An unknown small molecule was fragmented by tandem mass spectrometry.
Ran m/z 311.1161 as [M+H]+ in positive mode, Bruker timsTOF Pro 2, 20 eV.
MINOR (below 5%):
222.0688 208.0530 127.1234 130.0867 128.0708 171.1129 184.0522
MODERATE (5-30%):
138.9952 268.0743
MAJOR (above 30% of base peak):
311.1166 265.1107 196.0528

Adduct [M+H]+ -> M = 311.1161 - 1.0073 = 310.1088 Da
For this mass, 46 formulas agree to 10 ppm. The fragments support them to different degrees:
C8H18F4N4O2S +0.5 ppm, 96%
C15H19ClN2O3 +1.3 ppm, 99%
C14H19N2O4P +1.9 ppm, 82%
Result: C15H19ClN2O3 (+1.3 ppm, RDBE 7). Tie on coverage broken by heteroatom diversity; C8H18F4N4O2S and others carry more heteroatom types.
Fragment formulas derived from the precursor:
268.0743 C13H15ClNO3+, loss of C2H5N
265.1107 C14H18ClN2O+, loss of formic acid (or H2O + CO) (CH2O2)
222.0688 C12H13ClNO+, loss of C3H7NO2
208.0530 C11H11ClNO+, loss of C4H9NO2
196.0528 C10H11ClNO+, loss of C5H9NO2
138.9952 C7H4ClO+, loss of C8H16N2O2
Output: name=2-[4-(2-chlorobenzoyl)-1,4-diazepan-1-yl]propanoic acid; formula=C15H19ClN2O3; smiles=CC(C(=O)O)N1CCCN(C(=O)c2ccccc2Cl)CC1
